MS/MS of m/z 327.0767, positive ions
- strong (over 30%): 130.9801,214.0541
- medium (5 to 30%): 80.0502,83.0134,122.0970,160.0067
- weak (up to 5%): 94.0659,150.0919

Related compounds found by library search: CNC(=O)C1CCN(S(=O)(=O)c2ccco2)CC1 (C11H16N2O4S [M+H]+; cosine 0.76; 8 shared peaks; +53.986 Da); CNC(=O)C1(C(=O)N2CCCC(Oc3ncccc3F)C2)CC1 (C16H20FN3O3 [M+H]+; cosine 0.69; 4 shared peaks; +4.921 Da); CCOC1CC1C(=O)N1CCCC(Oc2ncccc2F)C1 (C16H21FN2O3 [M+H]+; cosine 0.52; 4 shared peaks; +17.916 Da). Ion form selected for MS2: [M+H]+. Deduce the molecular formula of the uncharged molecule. C12H14N4O5S. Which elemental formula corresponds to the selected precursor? C12H15N4O5S+. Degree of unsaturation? 8. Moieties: carboxylic acid, sulfonamide, piperidine, furan. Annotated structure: O=C(O)c1cn(C2CCCN(S(=O)(=O)c3ccco3)C2)nn1. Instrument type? Bruker timsTOF Pro 2. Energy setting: 20/40/60 eV combined. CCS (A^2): 169.9.
